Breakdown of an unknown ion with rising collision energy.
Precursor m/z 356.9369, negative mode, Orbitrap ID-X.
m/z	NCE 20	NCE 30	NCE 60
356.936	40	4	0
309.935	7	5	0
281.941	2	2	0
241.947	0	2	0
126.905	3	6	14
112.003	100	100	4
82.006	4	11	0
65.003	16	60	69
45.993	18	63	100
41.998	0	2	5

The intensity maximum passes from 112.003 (C4H2NO3-) at low energy to 45.993 (NO2-) at high energy.
1. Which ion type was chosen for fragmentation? [M-H]-
2. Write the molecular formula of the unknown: C11H7IN2O4
3. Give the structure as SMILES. O=C(Nc1ccc(I)cc1)c1ccc([N+](=O)[O-])o1
